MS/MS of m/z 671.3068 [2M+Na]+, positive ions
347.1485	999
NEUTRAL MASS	324.1586
FORMULA	C18H20N4O2
FRAGMENTS	347.1485 C18H20N4NaO2+
INSTRUMENT	Bruker timsTOF Pro 2
COLLISION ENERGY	40 eV
CCS	245.6
